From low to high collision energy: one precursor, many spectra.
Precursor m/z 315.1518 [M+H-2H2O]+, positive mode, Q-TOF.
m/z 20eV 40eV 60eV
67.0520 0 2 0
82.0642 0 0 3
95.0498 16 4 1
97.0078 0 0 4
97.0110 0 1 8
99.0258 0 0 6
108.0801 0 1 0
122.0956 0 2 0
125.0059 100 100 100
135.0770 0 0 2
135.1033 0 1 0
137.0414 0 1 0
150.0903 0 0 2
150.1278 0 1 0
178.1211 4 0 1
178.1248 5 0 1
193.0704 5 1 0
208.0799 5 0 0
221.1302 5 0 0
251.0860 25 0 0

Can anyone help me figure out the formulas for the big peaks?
125.0059 C6H5OS+, 95.0498 C6H7O+
What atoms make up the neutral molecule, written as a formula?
C18H26N2O3S
Assigned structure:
COC(C)(C(=O)N1CCC(NC(=O)c2ccc(C)s2)CC1)C1CC1
